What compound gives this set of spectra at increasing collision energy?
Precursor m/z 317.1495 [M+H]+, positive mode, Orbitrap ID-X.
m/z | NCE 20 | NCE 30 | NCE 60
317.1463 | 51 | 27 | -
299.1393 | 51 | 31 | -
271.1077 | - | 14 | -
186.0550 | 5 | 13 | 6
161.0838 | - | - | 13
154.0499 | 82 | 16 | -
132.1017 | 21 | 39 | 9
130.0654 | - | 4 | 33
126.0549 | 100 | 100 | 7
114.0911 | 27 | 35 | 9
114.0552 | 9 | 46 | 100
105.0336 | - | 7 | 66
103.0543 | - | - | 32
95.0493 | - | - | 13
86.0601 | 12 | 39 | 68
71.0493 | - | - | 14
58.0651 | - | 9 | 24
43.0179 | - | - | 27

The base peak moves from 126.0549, C6H8NO2+, at the lowest energy to 114.0552, C5H8NO2+, at the highest.
What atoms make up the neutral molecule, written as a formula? C17H20N2O4
Structure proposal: c1cccc(-c2cc(CC(=O)N3CCOCC3CCO)no2)c1
